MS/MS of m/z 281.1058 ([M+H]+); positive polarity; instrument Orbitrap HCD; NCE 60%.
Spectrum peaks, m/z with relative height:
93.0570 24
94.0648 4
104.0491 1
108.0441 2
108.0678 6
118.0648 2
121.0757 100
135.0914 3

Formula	C12H16N4O2S
Smiles	CCN(c1cccnc1C)S(=O)(=O)c1ccnn1C
